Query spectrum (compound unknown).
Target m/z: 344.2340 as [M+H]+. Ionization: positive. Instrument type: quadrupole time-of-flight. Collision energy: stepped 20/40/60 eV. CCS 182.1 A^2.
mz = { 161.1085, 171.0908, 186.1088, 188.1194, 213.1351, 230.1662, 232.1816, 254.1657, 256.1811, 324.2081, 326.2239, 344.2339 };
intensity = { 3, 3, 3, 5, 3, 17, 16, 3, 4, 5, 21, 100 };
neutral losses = H2O (water) to 326.2239
formula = C20H29N3O2
groups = amide, aniline nitrogen, benzene ring, pyrrolidine
smiles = C1CCN(c2cccc(N3CCCC3)c2NC(=O)CC2CCCO2)C1
